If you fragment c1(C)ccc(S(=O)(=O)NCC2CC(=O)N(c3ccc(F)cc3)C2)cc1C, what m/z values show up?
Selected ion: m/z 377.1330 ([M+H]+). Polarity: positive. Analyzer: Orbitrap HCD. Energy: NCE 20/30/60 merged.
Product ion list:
{377.133 (int. 100) 105.069 (int. 97) 169.032 (int. 65) 133.076 (int. 48) 123.080 (int. 30) 125.063 (int. 26) 79.054 (int. 24) 208.101 (int. 23) 103.054 (int. 14) 124.055 (int. 12) 84.044 (int. 8) 95.049 (int. 6) 153.037 (int. 3) 178.066 (int. 2) 191.074 (int. 2)}
